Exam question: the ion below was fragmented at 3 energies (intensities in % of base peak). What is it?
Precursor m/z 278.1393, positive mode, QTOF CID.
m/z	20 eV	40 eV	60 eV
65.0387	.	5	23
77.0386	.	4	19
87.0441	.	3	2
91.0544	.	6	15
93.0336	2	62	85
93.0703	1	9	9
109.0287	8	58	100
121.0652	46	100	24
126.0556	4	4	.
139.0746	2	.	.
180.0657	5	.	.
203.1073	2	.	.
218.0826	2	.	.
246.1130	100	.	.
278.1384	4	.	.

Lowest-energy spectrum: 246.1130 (C14H16NO3+) on top. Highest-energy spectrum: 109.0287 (C6H5O2+) on top.
1. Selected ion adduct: [M+H]+
2. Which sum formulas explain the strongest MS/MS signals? 246.1130 C14H16NO3+; 121.0652 C8H9O+; 109.0287 C6H5O2+; 93.0336 C6H5O+; 91.0544 C7H7+; 77.0386 C6H5+; 65.0387 C5H5+
3. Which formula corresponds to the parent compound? C15H19NO4
4. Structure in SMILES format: COC(=O)C1C2CCC(C2)C1NC(=O)c1ccc(C)o1
